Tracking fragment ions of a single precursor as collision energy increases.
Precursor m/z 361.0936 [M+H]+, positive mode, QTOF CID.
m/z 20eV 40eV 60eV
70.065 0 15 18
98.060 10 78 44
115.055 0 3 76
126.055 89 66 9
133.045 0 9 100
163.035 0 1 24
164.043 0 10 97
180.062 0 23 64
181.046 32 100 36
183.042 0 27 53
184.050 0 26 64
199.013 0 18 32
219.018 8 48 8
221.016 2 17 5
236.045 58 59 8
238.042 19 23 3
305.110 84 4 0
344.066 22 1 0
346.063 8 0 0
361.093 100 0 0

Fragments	344.066 C16H14ClF3NO2+; 305.110 C16H15F2N2O2+; 236.045 C10H10ClF3N+; 219.018 C10H7ClF3+; 184.050 C10H7F3+; 183.042 C10H6F3+; 180.062 C10H8F2N+; 164.043 C10H6F2+
Formula	C16H16ClF3N2O2
Name	N-{1-[2-chloro-5-(trifluoromethyl)phenyl]cyclopropyl}-2-oxopiperidine-4-carboxamide
Smiles	O=C1CC(C(=O)NC2(c3cc(C(F)(F)F)ccc3Cl)CC2)CCN1
